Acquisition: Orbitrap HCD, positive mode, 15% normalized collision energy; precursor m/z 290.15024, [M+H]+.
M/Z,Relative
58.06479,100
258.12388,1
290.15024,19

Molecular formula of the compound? C15H19N3O3. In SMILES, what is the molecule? c12ccccc1c(NC(=O)CN(C)C)c(C(=O)OC)n2C.
